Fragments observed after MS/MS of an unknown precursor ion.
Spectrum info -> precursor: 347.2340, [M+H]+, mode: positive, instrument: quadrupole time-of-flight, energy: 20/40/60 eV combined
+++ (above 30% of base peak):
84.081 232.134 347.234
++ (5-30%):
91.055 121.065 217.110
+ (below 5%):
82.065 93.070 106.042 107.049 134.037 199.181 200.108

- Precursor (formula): C20H31N2O3+
- Main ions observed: 232.134 C14H18NO2+, 217.110 C13H15NO2+, 121.065 C8H9O+, 91.055 C7H7+, 84.081 C5H10N+
- From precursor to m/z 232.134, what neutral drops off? C6H13NO
- Molecular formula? C20H30N2O3
- Detected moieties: amide, methoxy, tertiary amine, benzene ring, morpholine, pyrrolidine
- Report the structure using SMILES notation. COc1ccccc1CC(=O)N1CCCC1CN1CC(C)OC(C)C1
